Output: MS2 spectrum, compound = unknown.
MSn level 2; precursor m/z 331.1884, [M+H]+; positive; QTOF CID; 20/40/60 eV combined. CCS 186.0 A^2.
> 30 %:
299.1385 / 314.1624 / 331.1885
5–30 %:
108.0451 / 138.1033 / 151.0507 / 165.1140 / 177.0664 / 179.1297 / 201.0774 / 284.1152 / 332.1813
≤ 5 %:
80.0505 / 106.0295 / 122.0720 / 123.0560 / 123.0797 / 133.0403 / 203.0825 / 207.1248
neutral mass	330.1804
precursor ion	C16H23N6O2+
fragments	314.1624 C16H20N5O2+; 299.1385 C15H17N5O2+; 179.1297 C9H15N4+
formula	C16H22N6O2
rdbe	9
smiles	CC(C)c1nnc2n1CCN(C(=O)c1cc(C(N)=O)cn1C)C2C
